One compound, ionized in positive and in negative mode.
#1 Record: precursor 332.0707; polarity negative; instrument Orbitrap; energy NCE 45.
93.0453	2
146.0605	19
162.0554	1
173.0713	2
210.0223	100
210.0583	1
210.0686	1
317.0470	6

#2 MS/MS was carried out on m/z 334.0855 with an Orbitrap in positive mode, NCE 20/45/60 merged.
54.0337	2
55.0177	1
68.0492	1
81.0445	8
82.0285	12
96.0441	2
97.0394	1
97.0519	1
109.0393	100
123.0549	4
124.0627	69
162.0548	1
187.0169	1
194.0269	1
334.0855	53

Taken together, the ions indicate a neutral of 333.0780 from 332.0707 as [M-H]-, 333.0782 from 334.0855 as [M+H]+.
Question: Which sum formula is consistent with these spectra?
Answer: C15H15N3O4S
Question: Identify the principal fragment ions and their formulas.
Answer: from the [M+H]+ precursor, 124.0627 C6H8N2O+, 123.0549 C6H7N2O+, 109.0393 C5H5N2O+, 81.0445 C4H5N2+
Question: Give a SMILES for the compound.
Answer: COc1ccc(NS(=O)(=O)c2ccc3c(c2)CC(=O)N3C)cn1
